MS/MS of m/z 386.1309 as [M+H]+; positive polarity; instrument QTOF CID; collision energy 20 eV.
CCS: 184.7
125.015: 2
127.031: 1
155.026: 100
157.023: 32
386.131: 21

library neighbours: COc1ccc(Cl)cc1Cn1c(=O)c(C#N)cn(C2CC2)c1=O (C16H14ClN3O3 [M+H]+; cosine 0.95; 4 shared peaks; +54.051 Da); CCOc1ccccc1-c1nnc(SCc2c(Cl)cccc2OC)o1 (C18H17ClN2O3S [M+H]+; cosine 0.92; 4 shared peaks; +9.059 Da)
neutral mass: 385.1227
candidate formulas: C17H22Cl2FN5 (0.0 ppm), C16H16FN9S (+0.7 ppm), C9H22F3N5O6S (-1.7 ppm), C17H24ClN3O3S (+2.4 ppm), C11H13F6N9 (+9.9 ppm); 124 CHNOPSFCl formulas within 10 ppm
formula: C17H24ClN3O3S
rdbe: 7
groups: methoxy; sulfonamide; benzene ring; pyrazole; aryl chloride
smiles: CCN(CC)S(=O)(=O)c1c(C)nn(Cc2c(Cl)cccc2OC)c1C
